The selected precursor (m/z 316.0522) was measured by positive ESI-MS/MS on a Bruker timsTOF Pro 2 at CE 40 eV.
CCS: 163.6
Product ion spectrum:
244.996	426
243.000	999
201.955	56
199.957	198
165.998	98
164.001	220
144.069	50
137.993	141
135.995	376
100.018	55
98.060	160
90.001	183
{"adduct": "[M+H]+", "neutral_mass": "315.0444", "precursor_ion": "C12H15ClN3O3S+", "fragments": "243.000 C9H8ClN2O2S+; 199.957 C7H3ClNO2S+; 135.995 C7H3ClN+", "formula": "C12H14ClN3O3S", "rdbe": "7", "groups": "primary amine, nitrile, sulfonamide, benzene ring, morpholine, aryl chloride", "smiles": "C1CN(S(=O)(=O)c2cccc(Cl)c2C#N)CC(CN)O1"}
